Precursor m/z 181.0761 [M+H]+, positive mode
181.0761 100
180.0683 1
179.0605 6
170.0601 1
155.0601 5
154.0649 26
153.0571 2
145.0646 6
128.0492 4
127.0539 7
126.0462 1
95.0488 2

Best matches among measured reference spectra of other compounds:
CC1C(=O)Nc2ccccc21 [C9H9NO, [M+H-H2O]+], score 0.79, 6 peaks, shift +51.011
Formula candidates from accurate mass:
C12H8N2 (+0.4 ppm)
Neutral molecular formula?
C12H8N2
Class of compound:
Organoheterocyclic compounds / Phenanthrolines
Resolved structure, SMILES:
c1cnc2c(c1)ccc1cccnc12
Record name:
1,10-phenanthroline
MS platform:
Orbitrap ID-X
Energy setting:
NCE 20/60/75 merged
